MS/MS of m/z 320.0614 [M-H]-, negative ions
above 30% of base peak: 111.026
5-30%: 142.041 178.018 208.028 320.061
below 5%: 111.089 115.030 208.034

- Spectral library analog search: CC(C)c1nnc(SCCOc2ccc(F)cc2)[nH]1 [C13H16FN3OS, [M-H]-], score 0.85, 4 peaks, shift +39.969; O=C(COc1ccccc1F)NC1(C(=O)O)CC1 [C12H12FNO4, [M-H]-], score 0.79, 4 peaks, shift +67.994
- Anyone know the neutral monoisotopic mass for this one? 321.0680
- Candidate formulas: C12H14ClF2N3O3 (-1.6 ppm), C15H13ClFN3O2 (+2.0 ppm), C13H12FN5O2S (-2.8 ppm); 69 CHNOPSFCl formulas within 10 ppm
- Empirical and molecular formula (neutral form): C15H13ClFN3O2
- What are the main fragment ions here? 208.028 C9H7ClN3O-, 142.041 C8H4N3-, 111.026 C6H4FO-
- Which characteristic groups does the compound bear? alcohol, nitrile, benzene ring, pyridine, aryl fluoride, aryl chloride
- Please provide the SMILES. N#Cc1cnc(NCC(O)COc2ccc(F)cc2)c(Cl)c1
- Which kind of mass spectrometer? Bruker timsTOF Pro 2
- Energy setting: 20 eV
- Collision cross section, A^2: 172.5
